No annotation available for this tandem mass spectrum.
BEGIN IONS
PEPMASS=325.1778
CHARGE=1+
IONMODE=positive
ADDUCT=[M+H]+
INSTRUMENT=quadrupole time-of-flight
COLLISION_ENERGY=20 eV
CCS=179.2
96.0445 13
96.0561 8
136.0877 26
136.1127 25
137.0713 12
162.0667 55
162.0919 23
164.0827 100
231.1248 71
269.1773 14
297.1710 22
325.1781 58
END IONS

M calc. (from [M+H]+): 325.1778 - 1.0073 = 324.1705 Da
Within 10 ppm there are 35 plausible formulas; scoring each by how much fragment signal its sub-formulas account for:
C14H21FN6O2 -1.5 ppm, 94%
C17H20N6O +2.0 ppm, 100%
C15H25N4O2P -3.1 ppm, 94%
C12H20F4N6 +6.1 ppm, 87%
C14H24N6OS -8.4 ppm, 90%
Selected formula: C17H20N6O (error +2.0 ppm, RDBE 11).
Peak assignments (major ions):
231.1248 C12H15N4O+, loss of C5H6N2
162.0919 C10H12NO+, loss of C7H9N5
162.0667 C8H8N3O+, loss of C9H13N3
136.1127 C9H14N+, loss of C8H7N5O
96.0445 C5H6NO+, loss of C12H15N5
Assign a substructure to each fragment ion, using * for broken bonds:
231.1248 *c1c(C(=O)N2CC3C4C=CC(C4)C3C2)nnn1*
162.0919 *C(=O)N1CC2C3C=CC(C3)C2C1
136.1127 *N1CC2C3C=CC(C3)C2C1
Formula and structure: C17H20N6O; Cc1c(C(=O)N2CC3C4C=CC(C4)C3C2)nnn1-c1cnn(C)c1
